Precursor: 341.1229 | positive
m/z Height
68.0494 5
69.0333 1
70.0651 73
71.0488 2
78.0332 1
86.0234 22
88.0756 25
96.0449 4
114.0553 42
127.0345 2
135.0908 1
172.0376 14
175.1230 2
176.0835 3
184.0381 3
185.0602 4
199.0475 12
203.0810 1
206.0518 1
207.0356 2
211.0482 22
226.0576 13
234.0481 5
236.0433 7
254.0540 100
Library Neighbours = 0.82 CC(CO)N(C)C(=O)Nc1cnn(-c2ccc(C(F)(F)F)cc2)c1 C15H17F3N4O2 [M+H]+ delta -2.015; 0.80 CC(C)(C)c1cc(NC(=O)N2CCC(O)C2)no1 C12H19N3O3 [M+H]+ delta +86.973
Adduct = [M+H]+
Neutral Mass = 340.1147
Formula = C15H15F3N4O2
Fragments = 254.0540 C11H7F3N3O+, 114.0553 C5H8NO2+, 70.0651 C4H8N+
Diagnostic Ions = 70.0651 = pyrrolinium (proline/pyrrolidine immonium)
Smiles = O=C(Nc1cnn(-c2ccc(C(F)(F)F)cc2)c1)N1CCC(O)C1
Instrument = Bruker timsTOF Pro 2
Collision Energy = 40 eV
Ccs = 185.2
